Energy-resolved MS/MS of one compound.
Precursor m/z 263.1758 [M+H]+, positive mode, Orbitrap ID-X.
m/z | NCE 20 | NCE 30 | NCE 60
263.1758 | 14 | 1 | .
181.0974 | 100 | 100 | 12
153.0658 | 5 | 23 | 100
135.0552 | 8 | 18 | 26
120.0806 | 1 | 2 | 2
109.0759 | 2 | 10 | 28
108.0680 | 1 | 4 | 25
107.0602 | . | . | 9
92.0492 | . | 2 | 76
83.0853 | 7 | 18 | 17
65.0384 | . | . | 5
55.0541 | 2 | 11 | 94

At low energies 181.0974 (C9H13N2O2+) dominates the spectrum; 153.0658 (C7H9N2O2+) does so at high energies.
FRAGMENTS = 181.0974 C9H13N2O2+, 153.0658 C7H9N2O2+, 135.0552 C7H7N2O+, 109.0759 C6H9N2+, 108.0680 C6H8N2+, 92.0492 C6H6N+, 83.0853 C6H11+, 55.0541 C4H7+
FORMULA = C15H22N2O2
NAME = Ferrostatin-1
SMILES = c1(N)cc(C(=O)OCC)ccc1NC1CCCCC1
